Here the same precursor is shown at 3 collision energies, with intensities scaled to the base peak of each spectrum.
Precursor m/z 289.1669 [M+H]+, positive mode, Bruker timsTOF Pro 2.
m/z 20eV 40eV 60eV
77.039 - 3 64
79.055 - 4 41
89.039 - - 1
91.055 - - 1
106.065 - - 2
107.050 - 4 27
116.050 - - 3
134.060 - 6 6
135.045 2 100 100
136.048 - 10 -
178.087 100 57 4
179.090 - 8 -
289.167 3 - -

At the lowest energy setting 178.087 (C10H12NO2+) is the base peak; at the highest, 135.045 (C8H7O2+) is.
{"fragments": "178.087 C10H12NO2+, 135.045 C8H7O2+, 107.050 C7H7O+, 79.055 C6H7+, 77.039 C6H5+", "formula": "C15H20N4O2", "smiles": "Cc1cccc(C(=O)NCCn2cnnc2C(C)C)c1O"}
